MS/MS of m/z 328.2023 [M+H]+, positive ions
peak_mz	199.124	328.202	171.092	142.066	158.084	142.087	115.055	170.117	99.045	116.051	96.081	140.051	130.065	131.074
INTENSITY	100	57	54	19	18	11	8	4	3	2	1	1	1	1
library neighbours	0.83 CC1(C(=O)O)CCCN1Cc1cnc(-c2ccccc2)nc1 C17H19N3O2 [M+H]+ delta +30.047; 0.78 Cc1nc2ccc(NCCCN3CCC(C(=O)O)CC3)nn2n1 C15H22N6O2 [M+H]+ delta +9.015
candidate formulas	C11H27ClFN7O (+0.2 ppm), C19H25N3O2 (+1.1 ppm), C14H26ClN7 (+3.7 ppm), C12H22FN9O (+5.8 ppm); 27 CHNOPSFCl formulas within 10 ppm
formula	C19H25N3O2
groups	carboxylic acid; tertiary amine; benzene ring; pyridine; piperidine
smiles	Cc1cc(NCCCN2CCC(C(=O)O)CC2)nc2ccccc12
instrument	Bruker timsTOF Pro 2
collision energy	stepped 20/40/60 eV
ccs	175.9
